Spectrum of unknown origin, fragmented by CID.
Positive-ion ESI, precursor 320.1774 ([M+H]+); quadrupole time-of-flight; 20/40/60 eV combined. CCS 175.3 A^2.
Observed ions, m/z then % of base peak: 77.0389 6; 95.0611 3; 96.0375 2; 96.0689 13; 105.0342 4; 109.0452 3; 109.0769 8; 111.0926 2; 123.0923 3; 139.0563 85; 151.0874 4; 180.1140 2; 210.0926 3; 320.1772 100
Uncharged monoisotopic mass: 319.1696. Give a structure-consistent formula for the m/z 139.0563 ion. C8H8FO+. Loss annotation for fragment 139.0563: C9H15N3O. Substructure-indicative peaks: 109.0452 = fluorobenzyl; 77.0389 = phenyl. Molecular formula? C17H22FN3O2. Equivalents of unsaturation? 8. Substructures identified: amide; methoxy; benzene ring; imidazole; aryl fluoride. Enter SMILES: COc1ccc(CN(C)C(=O)Cn2ccnc2C(C)C)cc1F. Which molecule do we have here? N-[(3-fluoro-4-methoxyphenyl)methyl]-N-methyl-2-[2-(propan-2-yl)-1H-imidazol-1-yl]acetamide.
